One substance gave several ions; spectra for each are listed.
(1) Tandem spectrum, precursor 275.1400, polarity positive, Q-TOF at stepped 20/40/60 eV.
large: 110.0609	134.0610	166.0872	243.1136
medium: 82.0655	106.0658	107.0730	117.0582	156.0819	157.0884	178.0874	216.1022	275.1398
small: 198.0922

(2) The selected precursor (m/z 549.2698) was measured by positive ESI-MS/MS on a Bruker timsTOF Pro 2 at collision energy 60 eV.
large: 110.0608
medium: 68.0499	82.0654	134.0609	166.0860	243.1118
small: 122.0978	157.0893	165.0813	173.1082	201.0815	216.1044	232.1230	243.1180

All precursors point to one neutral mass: 274.1327 from 275.1400 as [M+H]+; 274.1313 from 549.2698 as [2M+H]+.
formula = C15H18N2O3
fragments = from the [M+H]+ precursor, 243.1136 C14H15N2O2+; 166.0872 C9H12NO2+; 134.0610 C8H8NO+; 110.0609 C6H8NO+; 82.0655 C5H8N+
smiles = c1(NCc2c(C)noc2C)ccc(C(=O)OC)cc1C
name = methyl 4-{[(3,5-dimethyl-1,2-oxazol-4-yl)methyl]amino}-3-methylbenzoate
